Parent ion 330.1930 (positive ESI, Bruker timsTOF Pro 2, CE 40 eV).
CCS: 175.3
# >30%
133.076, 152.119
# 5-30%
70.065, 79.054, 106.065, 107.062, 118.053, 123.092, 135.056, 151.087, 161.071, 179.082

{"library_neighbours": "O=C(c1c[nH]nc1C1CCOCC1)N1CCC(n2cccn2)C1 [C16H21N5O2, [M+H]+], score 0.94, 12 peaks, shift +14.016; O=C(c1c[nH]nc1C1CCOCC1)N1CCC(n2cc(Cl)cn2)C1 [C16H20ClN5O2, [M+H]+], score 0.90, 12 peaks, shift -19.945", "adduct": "[M+H]+", "formula": "C17H23N5O2", "smiles": "Cc1cnn(C2CCN(C(=O)c3c[nH]nc3C3CCOCC3)C2)c1", "name": "4-methyl-1-{1-[3-(oxan-4-yl)-1H-pyrazole-4-carbonyl]pyrrolidin-3-yl}-1H-pyrazole"}
